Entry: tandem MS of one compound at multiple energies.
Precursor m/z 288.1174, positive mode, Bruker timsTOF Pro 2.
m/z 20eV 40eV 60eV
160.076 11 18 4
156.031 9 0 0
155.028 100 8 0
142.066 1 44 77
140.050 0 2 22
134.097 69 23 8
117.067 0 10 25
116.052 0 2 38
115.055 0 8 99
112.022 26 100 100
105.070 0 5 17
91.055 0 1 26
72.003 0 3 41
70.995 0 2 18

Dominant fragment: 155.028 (C6H7N2OS+) at low energy, 112.022 (C5H6NS+) at high energy.
- Identify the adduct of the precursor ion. [M+H]+
- Top-ranked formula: C15H17N3OS
- Identified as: N-[(4-methyl-1,3-thiazol-2-yl)methyl]-1,2,3,4-tetrahydroisoquinoline-2-carboxamide
- Resolved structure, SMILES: Cc1csc(CNC(=O)N2CCc3ccccc3C2)n1
